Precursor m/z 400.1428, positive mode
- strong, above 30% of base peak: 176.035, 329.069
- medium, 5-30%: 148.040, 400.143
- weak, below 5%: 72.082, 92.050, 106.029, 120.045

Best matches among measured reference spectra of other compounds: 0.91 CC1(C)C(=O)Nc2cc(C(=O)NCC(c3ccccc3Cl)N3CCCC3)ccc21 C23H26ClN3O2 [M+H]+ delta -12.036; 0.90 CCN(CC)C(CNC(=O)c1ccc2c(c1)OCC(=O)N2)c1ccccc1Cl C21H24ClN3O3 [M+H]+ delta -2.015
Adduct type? [M+H]+
Exact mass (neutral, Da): 399.1350
Provide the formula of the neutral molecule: C21H22ClN3O3
Main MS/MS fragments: 329.069 C17H14ClN2O3+, 176.035 C9H6NO3+, 148.040 C8H6NO2+, 106.029 C6H4NO+
Which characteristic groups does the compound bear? amide; lactam; tertiary amine; benzene ring; pyrrolidine; aryl chloride
Deduced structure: O=C1COc2cc(C(=O)NCC(c3cccc(Cl)c3)N3CCCC3)ccc2N1
Instrument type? Bruker timsTOF Pro 2
Which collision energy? 20/40/60 eV combined
CCS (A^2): 199.8
